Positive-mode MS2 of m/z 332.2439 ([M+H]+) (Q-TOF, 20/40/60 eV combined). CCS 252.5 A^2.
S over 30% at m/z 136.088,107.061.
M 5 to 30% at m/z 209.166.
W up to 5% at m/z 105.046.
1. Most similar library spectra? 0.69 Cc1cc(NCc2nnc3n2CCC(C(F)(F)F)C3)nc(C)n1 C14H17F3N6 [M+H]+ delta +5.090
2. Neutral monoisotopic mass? 331.2372
3. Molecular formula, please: C18H29N5O
4. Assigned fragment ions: 209.166 C12H21N2O+, 136.088 C7H10N3+, 107.061 C6H7N2+
5. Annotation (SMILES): CN(Cc1cnn2c1CNCC2)C1CCN(C2CCCCC2)C1=O
